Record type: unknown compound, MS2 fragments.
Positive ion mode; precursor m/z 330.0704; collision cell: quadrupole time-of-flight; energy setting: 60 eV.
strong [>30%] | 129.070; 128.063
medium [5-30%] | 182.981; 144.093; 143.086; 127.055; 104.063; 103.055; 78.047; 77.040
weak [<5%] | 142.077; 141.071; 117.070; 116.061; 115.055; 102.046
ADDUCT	[M+H]+
FORMULA	C14H20BrNO3
GROUPS	amide, alcohol, methoxy, benzene ring, aryl bromide
NAME	N-{2-[(3-bromo-2-methylphenyl)methyl]-3-hydroxypropyl}-2-methoxyacetamide
SMILES	COCC(=O)NCC(CO)Cc1cccc(Br)c1C
